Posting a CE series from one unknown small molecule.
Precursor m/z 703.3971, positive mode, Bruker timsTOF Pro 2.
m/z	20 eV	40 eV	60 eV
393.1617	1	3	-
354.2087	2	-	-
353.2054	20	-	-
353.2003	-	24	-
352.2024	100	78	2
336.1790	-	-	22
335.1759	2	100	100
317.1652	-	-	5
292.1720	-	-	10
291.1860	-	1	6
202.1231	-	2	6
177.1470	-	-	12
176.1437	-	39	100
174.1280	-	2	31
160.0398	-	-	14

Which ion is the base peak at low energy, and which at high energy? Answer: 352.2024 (C21H26N3O2+) and 335.1759 (C21H23N2O2+), respectively.
{"adduct": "[2M+H]+", "formula": "C21H25N3O2", "name": "3-benzyl-N-[(3-carbamoylphenyl)methyl]piperidine-1-carboxamide", "smiles": "NC(=O)c1cccc(CNC(=O)N2CCCC(Cc3ccccc3)C2)c1"}
